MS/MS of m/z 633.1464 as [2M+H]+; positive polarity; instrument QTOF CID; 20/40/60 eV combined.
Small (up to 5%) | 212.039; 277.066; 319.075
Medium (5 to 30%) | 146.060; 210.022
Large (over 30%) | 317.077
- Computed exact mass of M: 316.0693
- Formula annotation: C13H14F2N2O3S
- IHD? 7
- Present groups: lactam, sulfonamide, benzene ring, pyrrolidine
- Output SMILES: O=C1NCCc2ccc(S(=O)(=O)N3CC(F)C(F)C3)cc21
